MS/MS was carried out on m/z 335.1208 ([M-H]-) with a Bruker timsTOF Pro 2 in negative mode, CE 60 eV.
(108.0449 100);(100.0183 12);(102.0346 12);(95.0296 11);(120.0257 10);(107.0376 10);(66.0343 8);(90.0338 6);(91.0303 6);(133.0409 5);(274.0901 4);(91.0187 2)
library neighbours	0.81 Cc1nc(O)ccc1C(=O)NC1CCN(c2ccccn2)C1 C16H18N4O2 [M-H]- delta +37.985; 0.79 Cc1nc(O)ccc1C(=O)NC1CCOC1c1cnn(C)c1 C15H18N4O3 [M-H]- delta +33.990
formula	C20H17FN2O2
fragments	108.0449 C6H6NO-, 102.0346 C7H4N-, 100.0183 C7H2N-
smiles	Cc1ccc(C(=O)NC(c2ccccc2)c2ccc(F)cc2)c(=O)[nH]1
